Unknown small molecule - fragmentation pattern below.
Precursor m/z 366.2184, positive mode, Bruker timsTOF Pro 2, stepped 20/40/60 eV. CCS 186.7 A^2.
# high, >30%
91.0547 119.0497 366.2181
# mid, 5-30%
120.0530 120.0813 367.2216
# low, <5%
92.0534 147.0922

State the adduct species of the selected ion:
[M+H]+
Top-ranked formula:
C22H27N3O2
Which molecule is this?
2-methyl-N-[1-(4-methylbenzoyl)piperidin-4-yl]-2-(pyridin-3-yl)propanamide
Elucidated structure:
Cc1ccc(C(=O)N2CCC(NC(=O)C(C)(C)c3cccnc3)CC2)cc1
